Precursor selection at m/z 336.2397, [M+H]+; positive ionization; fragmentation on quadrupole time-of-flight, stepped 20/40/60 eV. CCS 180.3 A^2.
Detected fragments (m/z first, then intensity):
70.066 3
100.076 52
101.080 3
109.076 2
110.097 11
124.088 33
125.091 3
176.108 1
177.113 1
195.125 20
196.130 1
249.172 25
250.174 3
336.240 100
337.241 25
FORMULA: C17H29N5O2
SMILES: Cc1n[nH]c(C)c1NC(=O)CN1CCCC(CN2CCOCC2)C1
